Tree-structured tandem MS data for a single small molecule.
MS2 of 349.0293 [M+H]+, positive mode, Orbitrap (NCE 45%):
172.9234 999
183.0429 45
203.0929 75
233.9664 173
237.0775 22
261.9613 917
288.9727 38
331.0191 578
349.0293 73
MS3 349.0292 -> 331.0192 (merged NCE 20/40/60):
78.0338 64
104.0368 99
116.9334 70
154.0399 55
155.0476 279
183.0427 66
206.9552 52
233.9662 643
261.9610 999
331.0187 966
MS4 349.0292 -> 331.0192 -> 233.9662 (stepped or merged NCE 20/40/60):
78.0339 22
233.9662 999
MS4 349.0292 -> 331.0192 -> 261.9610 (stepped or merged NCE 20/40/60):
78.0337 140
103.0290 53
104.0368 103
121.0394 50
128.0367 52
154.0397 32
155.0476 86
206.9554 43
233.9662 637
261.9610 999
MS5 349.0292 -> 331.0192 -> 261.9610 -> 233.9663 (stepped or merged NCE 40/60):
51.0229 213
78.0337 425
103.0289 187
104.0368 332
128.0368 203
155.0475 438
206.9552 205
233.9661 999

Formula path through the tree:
C14H14BrN4O2+ -(H2O)-> C14H12BrN4O+
Q: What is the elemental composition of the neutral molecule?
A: C14H13BrN4O2
Q: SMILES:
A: CC(C)c1nc2c(NC(=O)c3ccc(Br)o3)cccn2n1
Q: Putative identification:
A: 5-BROMO-N-[2-(PROPAN-2-YL)-[1,2,4]TRIAZOLO[1,5-A]PYRIDIN-8-YL]FURAN-2-CARBOXAMIDE
